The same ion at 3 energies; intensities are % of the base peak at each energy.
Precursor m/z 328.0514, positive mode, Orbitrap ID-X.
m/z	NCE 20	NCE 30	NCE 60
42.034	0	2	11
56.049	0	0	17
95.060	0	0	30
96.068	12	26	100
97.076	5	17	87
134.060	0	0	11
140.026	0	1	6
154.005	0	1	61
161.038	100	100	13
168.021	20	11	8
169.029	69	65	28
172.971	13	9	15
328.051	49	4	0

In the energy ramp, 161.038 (C5H9N2O2S+) starts as the base peak and 96.068 (C5H8N2+) ends as it.
Precursor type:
[M+H]+
Fragment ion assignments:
168.021 C8H7ClNO+; 161.038 C5H9N2O2S+; 154.005 C7H5ClNO+; 134.060 C8H8NO+; 97.076 C5H9N2+; 96.068 C5H8N2+; 95.060 C5H7N2+; 42.034 C2H4N+
Provide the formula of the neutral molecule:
C13H14ClN3O3S
Give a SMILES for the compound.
Cc1n[nH]c(C)c1S(=O)(=O)N1CCOc2ccc(Cl)cc21
Exam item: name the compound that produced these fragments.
6-chloro-4-[(3,5-dimethyl-1H-pyrazol-4-yl)sulfonyl]-3,4-dihydro-2H-1,4-benzoxazine
